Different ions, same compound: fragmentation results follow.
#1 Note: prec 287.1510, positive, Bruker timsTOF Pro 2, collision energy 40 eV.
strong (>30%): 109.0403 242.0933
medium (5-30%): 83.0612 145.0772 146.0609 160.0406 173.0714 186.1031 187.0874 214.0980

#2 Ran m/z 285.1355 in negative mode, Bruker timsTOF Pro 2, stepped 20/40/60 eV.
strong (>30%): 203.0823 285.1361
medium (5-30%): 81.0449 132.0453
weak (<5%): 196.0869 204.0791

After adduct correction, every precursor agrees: 286.1437 from 287.1510 as [M+H]+; 286.1428 from 285.1355 as [M-H]-.
Formula: C15H18N4O2
Fragments: from the [M+H]+ precursor, 242.0933 C13H12N3O2+, 214.0980 C12H12N3O+, 187.0874 C11H11N2O+, 160.0406 C9H6NO2+, 109.0403 C5H5N2O+
Smiles: CCNC(=O)c1ccc(C)c(NC(=O)c2cncn2C)c1
Name: N-[5-(ethylcarbamoyl)-2-methylphenyl]-1-methyl-1H-imidazole-5-carboxamide
